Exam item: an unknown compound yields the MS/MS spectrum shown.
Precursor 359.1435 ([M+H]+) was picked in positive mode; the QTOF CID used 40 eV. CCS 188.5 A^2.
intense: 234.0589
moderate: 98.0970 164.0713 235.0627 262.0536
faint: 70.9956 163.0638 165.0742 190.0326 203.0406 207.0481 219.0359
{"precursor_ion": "C19H23N2O3S+", "formula": "C19H22N2O3S", "groups": "amide; methoxy; benzene ring; thiazole", "smiles": "C=CCN(C(=O)Cc1csc(-c2ccc(OC)c(OC)c2)n1)C1CC1", "name": "N-cyclopropyl-2-[2-(3,4-dimethoxyphenyl)-1,3-thiazol-4-yl]-N-(prop-2-en-1-yl)acetamide"}
